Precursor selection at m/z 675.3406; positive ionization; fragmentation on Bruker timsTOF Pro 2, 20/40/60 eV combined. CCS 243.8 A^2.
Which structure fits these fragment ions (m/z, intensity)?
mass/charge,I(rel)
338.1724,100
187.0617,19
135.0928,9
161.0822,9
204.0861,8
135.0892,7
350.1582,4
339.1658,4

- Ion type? [2M+H]+
- Neutral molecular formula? C17H19N7O
- Peak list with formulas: 338.1724 C17H20N7O+; 204.0861 C9H10N5O+; 187.0617 C9H7N4O+; 161.0822 C8H9N4+; 135.0928 C8H11N2+
- Proposed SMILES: Cn1ncc2c1CCCC2NC(=O)Nc1ccc(-n2cccn2)nc1
